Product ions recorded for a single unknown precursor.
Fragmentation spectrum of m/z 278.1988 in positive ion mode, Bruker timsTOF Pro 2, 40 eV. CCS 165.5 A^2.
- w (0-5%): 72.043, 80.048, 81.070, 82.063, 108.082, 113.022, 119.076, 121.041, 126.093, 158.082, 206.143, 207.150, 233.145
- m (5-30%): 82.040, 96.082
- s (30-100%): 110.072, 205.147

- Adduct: [M+H-H2O]+
- What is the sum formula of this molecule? C14H25N5O2
- Structure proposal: CCn1ncc(CN2CCCC(O)(CC(=O)N(C)C)C2)n1
